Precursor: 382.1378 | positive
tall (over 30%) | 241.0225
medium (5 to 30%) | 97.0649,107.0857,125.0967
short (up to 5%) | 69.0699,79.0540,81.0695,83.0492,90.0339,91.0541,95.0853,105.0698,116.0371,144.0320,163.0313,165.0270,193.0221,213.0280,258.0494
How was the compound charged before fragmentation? [M+H]+
exact_mass_neutral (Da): 381.1300
Proposed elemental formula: C18H18F3N3O3
Top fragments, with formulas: 241.0225 C10H4F3N2O2+, 125.0967 C8H13O+, 107.0857 C8H11+
What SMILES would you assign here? CC1(C)C(NC(=O)c2ccc(-c3noc(C(F)(F)F)n3)cc2)C2CCOC21
MS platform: Bruker timsTOF Pro 2
CE: 40 eV
Collision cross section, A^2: 189.5
